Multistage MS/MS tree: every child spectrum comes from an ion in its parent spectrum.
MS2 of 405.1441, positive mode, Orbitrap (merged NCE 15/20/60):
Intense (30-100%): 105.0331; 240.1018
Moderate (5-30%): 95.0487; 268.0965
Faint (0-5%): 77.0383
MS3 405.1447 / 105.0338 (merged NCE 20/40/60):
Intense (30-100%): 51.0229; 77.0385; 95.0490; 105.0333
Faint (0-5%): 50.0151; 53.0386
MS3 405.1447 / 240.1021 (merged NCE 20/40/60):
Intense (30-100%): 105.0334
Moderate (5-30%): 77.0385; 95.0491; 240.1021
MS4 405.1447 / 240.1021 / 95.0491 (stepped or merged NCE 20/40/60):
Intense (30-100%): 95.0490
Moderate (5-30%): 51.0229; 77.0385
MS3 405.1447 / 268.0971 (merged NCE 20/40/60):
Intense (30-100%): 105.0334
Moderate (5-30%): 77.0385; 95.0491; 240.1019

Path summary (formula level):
C23H21N2O5+, minus C16H16N2O4 gives C7H5O+
C23H21N2O5+, minus C8H7NO3 gives C15H14NO2+, minus C9H7NO gives C6H7O+
C23H21N2O5+, minus C7H7NO2 gives C16H14NO3+
Q: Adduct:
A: [M+H]+
Q: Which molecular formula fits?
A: C23H20N2O5
Q: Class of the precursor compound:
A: Carboxylic acids and derivatives / Amino acids, peptides, and analogues
Q: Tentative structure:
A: O=C(O)c1ccc(NC(=O)C(Cc2ccc(O)cc2)NC(=O)c2ccccc2)cc1
Q: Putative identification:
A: bentiromide
